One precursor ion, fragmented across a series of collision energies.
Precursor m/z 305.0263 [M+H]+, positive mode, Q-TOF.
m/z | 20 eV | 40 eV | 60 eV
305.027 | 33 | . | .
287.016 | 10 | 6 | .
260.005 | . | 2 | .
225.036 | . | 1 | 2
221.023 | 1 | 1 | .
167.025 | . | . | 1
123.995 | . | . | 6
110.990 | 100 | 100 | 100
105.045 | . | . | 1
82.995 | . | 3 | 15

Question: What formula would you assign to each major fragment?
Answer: 110.990 C5H3OS+, 82.995 C4H3S+
Question: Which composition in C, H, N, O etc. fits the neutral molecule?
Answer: C13H9ClN4OS
Question: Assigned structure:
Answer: c1c(Cl)ccc(-n2cncn2)c1NC(=O)c1cccs1
Question: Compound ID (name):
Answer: N-[5-chloro-2-(1H-1,2,4-triazol-1-yl)phenyl]thiophene-2-carboxamide
